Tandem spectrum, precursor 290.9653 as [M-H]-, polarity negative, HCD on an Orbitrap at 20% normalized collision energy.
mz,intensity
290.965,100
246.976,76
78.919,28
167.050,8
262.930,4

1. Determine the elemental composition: C13H9BrO3
2. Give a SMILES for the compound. O=C(O)c1cc(-c2ccccc2)cc(Br)c1O
